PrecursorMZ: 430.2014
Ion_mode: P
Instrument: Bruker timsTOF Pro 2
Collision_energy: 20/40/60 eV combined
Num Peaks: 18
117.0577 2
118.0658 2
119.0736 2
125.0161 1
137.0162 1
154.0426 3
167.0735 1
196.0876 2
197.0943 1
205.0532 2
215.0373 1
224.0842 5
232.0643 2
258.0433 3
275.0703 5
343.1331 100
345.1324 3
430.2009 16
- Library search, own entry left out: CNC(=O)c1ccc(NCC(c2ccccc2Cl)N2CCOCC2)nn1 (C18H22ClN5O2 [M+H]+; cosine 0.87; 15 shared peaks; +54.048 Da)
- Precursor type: [M+H]+
- Which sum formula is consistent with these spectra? C22H28ClN5O2
- Elucidated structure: O=C(NC1CCCC1)c1ccc(NCC(c2ccccc2Cl)N2CCOCC2)nn1
